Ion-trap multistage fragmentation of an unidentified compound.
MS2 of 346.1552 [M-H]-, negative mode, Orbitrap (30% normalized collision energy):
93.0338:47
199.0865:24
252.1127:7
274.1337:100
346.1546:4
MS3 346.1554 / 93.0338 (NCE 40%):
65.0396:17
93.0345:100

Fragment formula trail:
C21H20N3O2-, minus C15H15N3O gives C6H5O-
FORMULA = C21H21N3O2
SMILES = CC(Oc1ccccc1)C(=O)Nc1cccc(-c2cnc3n2CCC3)c1
